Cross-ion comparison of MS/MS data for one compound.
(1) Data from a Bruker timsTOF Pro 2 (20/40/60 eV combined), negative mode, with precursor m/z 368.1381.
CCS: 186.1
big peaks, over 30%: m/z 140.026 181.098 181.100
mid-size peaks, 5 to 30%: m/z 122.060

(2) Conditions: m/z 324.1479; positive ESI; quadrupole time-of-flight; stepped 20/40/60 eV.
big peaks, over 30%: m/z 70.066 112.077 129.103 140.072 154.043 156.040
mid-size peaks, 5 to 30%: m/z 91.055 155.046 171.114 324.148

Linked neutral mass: 323.1399 from 368.1381 as [M+HCOO]-, 323.1406 from 324.1479 as [M+H]+
{"formula": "C16H22ClN3O2", "fragments": "from the [M+H]+ precursor, 154.043 C8H9ClN+; 140.072 C7H10NO2+; 129.103 C6H13N2O+; 112.077 C6H10NO+; 70.066 C4H8N+", "smiles": "CNC(=O)C1CCCN1C(=O)CCNc1ccc(C)c(Cl)c1", "name": "1-{3-[(3-chloro-4-methylphenyl)amino]propanoyl}-N-methylpyrrolidine-2-carboxamide"}
